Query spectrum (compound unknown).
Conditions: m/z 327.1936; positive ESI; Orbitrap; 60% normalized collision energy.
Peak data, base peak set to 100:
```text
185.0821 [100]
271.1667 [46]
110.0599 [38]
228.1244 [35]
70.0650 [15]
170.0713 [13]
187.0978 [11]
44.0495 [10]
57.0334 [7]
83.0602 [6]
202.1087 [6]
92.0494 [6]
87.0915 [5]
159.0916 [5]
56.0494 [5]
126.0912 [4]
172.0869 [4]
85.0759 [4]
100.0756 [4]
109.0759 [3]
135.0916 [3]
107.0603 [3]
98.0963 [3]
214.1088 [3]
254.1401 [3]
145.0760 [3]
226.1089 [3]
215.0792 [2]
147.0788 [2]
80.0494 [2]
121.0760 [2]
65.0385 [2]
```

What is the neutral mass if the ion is [M+H]+? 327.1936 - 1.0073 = 326.1863 Da.
At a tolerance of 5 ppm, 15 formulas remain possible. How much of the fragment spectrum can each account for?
C14H31FN2OS2 +0.4 ppm, 40%
C14H23FN6O2 -1.0 ppm, 37%
C17H22N6O +2.5 ppm, 99%
C13H27FN2O6 +3.1 ppm, 68%
C9H26N8O3S +4.5 ppm, 43%
Annotation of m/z 170.0713 as C10H8N3+ requires C17H22N6O; C13H27FN2O6 cannot supply it.
Looks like C17H22N6O is the answer: fragments fit, +2.5 ppm, RDBE 10.
Key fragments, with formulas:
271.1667 C14H19N6+, loss of C3H4O
228.1244 C12H14N5+, loss of C5H9NO
187.0978 C10H11N4+, loss of C7H12N2O
185.0821 C10H9N4+, loss of C7H14N2O
170.0713 C10H8N3+, loss of C7H15N3O
110.0599 C6H8NO+, loss of C11H15N5
70.0650 C4H8N+, loss of C13H15N5O
Portions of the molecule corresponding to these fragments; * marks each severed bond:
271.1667 *N1CCN(c2ccc(Nc3cccc(C)n3)nn2)CC1
187.0978 *c1ccc(Nc2cccc(C)n2)nn1
185.0821 *c1ccc(Nc2cccc(C)n2)nn1
Result: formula C17H22N6O, SMILES CCC(=O)N1CCN(c2ccc(Nc3cccc(C)n3)nn2)CC1
